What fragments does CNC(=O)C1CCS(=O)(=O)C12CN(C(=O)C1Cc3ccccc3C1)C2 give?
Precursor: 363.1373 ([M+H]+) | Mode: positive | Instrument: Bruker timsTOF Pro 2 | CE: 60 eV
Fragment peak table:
79.055 4 "C6H7+" | 80.050 4 "C5H6N+" | 81.058 3 "C5H7N+" | 91.055 19 "C7H7+" | 94.066 26 "C6H8N+" |
96.082 3 "C6H10N+" | 107.074 4 "C7H9N+" | 108.044 13 "C6H6NO+" | 108.081 13 "C7H10N+" | 109.029 4 |
109.052 7 "C6H7NO+" | 109.065 4 "C7H9O+" | 112.076 3 "C6H10NO+" | 115.054 50 "C9H7+" | 117.070 100 "C9H9+" |
122.061 83 "C7H8NO+" | 124.076 13 "C7H10NO+" | 136.076 9 "C8H10NO+" | 137.084 5 "C8H11NO+" | 138.091 3 "C8H12NO+"
CCS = 184.3
